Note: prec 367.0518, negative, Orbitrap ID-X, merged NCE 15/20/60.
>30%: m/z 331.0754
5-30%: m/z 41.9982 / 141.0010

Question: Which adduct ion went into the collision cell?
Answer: [M+Cl]-
Question: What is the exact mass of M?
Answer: 332.0831
Question: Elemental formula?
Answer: C16H16N2O4S
Question: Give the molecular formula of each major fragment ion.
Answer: 331.0754 C16H15N2O4S-, 141.0010 C6H5O2S-, 41.9982 CNO-
Question: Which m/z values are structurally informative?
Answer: 41.9982 = cyanate
Question: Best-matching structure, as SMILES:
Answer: O=C(NOCc1cccnc1)C1CCS(=O)(=O)c2ccccc21
